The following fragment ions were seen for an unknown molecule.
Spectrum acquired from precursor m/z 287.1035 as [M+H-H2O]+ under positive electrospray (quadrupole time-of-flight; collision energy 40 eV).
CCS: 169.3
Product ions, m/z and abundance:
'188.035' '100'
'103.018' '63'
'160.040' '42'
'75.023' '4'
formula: C15H16N2O5
smiles: CN1C(=O)c2ccc(C(=O)NCC(C)(C)C(=O)O)cc2C1=O
